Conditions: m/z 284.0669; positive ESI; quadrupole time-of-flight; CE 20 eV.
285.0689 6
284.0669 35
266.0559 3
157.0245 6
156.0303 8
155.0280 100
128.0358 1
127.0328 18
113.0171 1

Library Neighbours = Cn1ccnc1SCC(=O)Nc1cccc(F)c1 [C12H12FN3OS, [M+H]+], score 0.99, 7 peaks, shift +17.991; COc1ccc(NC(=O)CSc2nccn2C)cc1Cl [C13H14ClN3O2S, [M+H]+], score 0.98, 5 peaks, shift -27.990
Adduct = [M+H]+
Neutral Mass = 283.0591
Candidate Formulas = C12H11F2N3OS (+1.9 ppm), C8H11F2N3O6 (-7.0 ppm), C8H14ClN3O6 (+8.9 ppm); 36 CHNOPSFCl formulas within 10 ppm
Formula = C12H11F2N3OS
Neutral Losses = H2O (water) to 266.0559
Rdbe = 8
Groups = amide, thioether, benzene ring, imidazole, aryl fluoride
Smiles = Cn1ccnc1SCC(=O)Nc1c(F)cccc1F
Name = N-(2,6-difluorophenyl)-2-[(1-methyl-1H-imidazol-2-yl)sulfanyl]acetamide
